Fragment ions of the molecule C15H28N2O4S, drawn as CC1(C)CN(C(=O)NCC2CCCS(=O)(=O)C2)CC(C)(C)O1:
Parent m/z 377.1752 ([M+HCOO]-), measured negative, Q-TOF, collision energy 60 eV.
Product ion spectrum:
124.075 100 C7H10NO-
126.094 44 C7H12NO-
133.031 8
78.015 3 C2H6OS-
269.994 2
299.088 2
Collision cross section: 200.8
